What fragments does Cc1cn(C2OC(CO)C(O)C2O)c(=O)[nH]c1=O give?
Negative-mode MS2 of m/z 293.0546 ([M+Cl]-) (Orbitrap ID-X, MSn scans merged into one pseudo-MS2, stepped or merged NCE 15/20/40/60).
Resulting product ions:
Ion m/z = 41.9983, 96.0455, 124.0403, 125.0356, 142.0509, 167.0460, 214.0719, 257.0774, 293.0537
I = 100, 5, 31, 25, 3, 20, 3, 65, 46
